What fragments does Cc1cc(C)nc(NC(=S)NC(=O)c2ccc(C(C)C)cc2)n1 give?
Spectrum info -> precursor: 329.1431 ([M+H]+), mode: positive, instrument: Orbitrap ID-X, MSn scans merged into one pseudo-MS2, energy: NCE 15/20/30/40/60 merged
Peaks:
# medium (5-30%)
95.049 65.038
# large (>30%)
329.143 [C17H21N4OS+] 166.043 [C7H8N3S+] 147.080 [C10H11O+] 125.071 91.054 [C7H7+] 67.029
